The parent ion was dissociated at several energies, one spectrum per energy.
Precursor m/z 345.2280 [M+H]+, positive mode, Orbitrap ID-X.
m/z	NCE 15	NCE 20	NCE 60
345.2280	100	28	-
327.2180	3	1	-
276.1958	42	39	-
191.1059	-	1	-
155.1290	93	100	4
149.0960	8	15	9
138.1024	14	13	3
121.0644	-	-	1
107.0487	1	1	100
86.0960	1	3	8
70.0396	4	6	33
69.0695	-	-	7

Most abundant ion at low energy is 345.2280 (C19H29N4O2+); at high energy it is 107.0487 (C7H7O+).
{"fragments": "276.1958 C17H26NO2+, 155.1290 C7H15N4+, 149.0960 C10H13O+, 138.1024 C7H12N3+, 107.0487 C7H7O+, 70.0396 C2H4N3+", "formula": "C19H28N4O2", "smiles": "CCCOc1ccc(CCC(=O)NC(Cn2nccn2)C(C)C)cc1"}
